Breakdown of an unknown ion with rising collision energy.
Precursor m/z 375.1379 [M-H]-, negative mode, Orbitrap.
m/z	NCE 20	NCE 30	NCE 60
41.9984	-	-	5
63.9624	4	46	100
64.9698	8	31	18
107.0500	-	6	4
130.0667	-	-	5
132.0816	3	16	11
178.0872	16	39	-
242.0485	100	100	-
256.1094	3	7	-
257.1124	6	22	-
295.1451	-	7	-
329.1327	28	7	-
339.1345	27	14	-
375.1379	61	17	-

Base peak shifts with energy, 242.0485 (C10H12NO4S-) first, then 63.9624 (O2S-) at the top of the ramp.
Fragments	329.1327 C18H21N2O2S-, 242.0485 C10H12NO4S-, 178.0872 C10H12NO2-, 132.0816 C9H10N-, 64.9698 HO2S-, 63.9624 O2S-
Formula	C19H24N2O4S
Smiles	O=C(NCC(=O)N1CCCc2ccccc21)C1CC12CCS(=O)(=O)CC2
